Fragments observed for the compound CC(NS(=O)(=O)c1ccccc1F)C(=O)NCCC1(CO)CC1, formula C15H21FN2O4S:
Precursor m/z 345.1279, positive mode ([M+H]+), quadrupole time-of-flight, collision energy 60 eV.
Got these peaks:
# above 30% of base peak
95.029 [C6H4F+] / 158.989 / 75.022 [C6H3+]
# 5-30%
135.055 / 121.075 [C7H9N2+] / 123.036 / 74.015 [C6H2+] / 158.994 / 178.098 / 134.049 / 176.080 / 94.066
